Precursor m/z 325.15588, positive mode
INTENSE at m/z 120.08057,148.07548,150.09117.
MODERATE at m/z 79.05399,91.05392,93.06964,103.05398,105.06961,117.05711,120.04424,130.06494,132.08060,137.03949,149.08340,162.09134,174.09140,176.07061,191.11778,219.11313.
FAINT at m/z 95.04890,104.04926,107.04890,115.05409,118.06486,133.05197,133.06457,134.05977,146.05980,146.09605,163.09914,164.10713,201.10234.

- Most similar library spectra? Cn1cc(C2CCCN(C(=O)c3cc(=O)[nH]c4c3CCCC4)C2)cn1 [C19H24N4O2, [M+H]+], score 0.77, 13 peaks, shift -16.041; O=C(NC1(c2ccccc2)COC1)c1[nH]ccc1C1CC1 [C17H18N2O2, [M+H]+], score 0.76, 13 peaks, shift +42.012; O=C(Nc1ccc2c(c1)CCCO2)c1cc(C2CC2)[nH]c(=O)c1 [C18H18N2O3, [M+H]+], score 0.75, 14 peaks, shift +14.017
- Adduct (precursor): [M+H]+
- Uncharged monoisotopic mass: 324.1474
- State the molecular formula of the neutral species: C19H20N2O3
- Assigned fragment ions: 176.07061 C10H10NO2+; 150.09117 C9H12NO+; 149.08340 C9H11NO+; 148.07548 C9H10NO+; 132.08060 C9H10N+; 120.08057 C8H10N+; 105.06961 C8H9+; 79.05399 C6H7+
- Assigned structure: c12[nH]c(=O)cc(C(=O)N3CCOc4ccccc4C3)c1CCCC2
- Instrument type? Orbitrap ID-X
- Which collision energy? NCE 60%
